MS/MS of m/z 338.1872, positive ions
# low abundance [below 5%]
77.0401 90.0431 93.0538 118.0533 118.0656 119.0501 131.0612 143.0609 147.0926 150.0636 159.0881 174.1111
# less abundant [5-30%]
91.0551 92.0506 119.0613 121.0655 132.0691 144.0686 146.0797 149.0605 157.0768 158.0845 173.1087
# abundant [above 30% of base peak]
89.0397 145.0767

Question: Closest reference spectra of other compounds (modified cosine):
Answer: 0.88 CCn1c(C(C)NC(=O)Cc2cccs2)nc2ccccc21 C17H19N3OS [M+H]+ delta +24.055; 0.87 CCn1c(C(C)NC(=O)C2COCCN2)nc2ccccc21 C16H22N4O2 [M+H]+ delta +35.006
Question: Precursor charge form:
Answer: [M+H]+
Question: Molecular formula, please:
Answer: C20H23N3O2
Question: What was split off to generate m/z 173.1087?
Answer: C9H11NO2
Question: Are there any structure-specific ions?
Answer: 91.0551 = benzyl/tropylium
Question: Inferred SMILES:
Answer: CCn1c(C(C)NC(=O)c2cccc(COC)c2)nc2ccccc21
Question: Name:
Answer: N-[1-(1-ethyl-1H-1,3-benzodiazol-2-yl)ethyl]-3-(methoxymethyl)benzamide
Question: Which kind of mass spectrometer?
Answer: Bruker timsTOF Pro 2
Question: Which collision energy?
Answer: 60 eV
Question: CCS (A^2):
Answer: 189.4
